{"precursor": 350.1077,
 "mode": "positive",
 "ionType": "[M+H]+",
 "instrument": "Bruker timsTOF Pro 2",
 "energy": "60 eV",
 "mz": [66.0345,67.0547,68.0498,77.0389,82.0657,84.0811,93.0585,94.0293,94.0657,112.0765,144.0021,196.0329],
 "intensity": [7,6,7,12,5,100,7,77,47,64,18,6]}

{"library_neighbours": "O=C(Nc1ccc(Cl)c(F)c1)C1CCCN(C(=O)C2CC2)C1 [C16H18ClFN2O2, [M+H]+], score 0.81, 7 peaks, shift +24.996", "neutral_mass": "349.0993", "formula": "C17H17ClFN3O2", "diagnostic_ions": "84.0811 = tetrahydropyridinium (piperidine type); 77.0389 = phenyl", "smiles": "O=C(Nc1ccc(F)c(Cl)c1)C1CCN(C(=O)c2ccc[nH]2)CC1"}
